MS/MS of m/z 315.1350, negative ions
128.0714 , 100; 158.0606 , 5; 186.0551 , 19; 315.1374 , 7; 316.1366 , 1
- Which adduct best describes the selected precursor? [M-H]-
- Assigned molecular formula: C17H20N2O4
- Fragment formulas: 186.0551 C11H8NO2-, 158.0606 C10H8NO-, 128.0714 C6H10NO2-
- Total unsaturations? 9
- Annotated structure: COc1ccc2[nH]cc(CC(=O)N3CCCCC3C(=O)O)c2c1
- What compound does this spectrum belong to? (2R)-1-[2-(5-methoxy-1H-indol-3-yl)acetyl]piperidine-2-carboxylic acid
- Instrument: Bruker timsTOF Pro 2
- Energy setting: 20 eV
- CCS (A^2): 180.8
